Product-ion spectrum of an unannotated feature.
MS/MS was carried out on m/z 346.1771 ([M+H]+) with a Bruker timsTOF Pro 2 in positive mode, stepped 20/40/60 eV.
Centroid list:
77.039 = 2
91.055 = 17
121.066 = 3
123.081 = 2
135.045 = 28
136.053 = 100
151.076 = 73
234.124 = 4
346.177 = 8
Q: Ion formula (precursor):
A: C18H24N3O4+
Q: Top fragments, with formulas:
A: 151.076 C9H11O2+, 135.045 C8H7O2+, 91.055 C7H7+
Q: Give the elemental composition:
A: C18H23N3O4
Q: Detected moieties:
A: amide; methoxy; benzene ring; pyrazole
Q: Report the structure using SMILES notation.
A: c1(NC(=O)C2CCOCC2)ccnn1Cc1cccc(OC)c1OC
